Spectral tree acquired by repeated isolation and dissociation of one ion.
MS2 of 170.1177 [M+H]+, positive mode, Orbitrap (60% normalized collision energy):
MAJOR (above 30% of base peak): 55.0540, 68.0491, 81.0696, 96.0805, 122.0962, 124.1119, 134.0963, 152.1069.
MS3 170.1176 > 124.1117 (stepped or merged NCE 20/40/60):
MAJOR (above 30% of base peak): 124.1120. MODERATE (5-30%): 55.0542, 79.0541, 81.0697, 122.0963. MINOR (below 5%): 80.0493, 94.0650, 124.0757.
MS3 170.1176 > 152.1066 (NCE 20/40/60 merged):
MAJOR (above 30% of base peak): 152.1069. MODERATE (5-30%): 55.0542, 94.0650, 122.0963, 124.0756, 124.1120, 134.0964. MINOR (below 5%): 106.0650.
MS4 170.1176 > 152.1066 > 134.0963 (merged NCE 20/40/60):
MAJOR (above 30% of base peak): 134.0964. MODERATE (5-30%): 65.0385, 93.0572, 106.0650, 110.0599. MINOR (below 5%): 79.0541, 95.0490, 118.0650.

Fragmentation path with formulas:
C9H16NO2+ -(CH2O2)-> C8H14N+
C9H16NO2+ -(H2O)-> C9H14NO+ -(H2O)-> C9H12N+
Question: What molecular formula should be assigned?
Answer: C9H15NO2
Question: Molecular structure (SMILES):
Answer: O=C(O)C1CC2CCCCN2C1
